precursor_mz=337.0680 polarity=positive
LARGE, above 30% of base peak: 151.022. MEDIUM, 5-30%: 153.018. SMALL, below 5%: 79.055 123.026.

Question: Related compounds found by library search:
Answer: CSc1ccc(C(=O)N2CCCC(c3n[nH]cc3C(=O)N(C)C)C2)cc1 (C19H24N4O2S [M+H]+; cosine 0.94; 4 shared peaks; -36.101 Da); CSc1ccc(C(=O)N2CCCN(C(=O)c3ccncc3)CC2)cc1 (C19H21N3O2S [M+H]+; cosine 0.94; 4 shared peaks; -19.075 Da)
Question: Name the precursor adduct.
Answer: [M+H]+
Question: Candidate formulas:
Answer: C7H18ClFN6O2S2 (+0.6 ppm), C15H16N2O3S2 (+1.5 ppm), C7H12F4N6O3S (-6.1 ppm), C15H16F4S2 (-6.6 ppm), C13H15F2O6P (+9.8 ppm); 113 CHNOPSFCl formulas within 10 ppm
Question: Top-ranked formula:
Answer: C15H16N2O3S2
Question: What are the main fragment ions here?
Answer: 151.022 C8H7OS+; 123.026 C7H7S+
Question: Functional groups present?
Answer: amide, aniline nitrogen, sulfonamide, benzene ring, thiophene
Question: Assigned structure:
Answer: CS(=O)(=O)Nc1ccccc1NC(=O)c1cc2c(s1)CCC2
Question: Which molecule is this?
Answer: N-(2-methanesulfonamidophenyl)-4H,5H,6H-cyclopenta[b]thiophene-2-carboxamide
Question: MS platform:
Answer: Bruker timsTOF Pro 2
Question: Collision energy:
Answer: 40 eV
Question: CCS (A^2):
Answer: 175.3
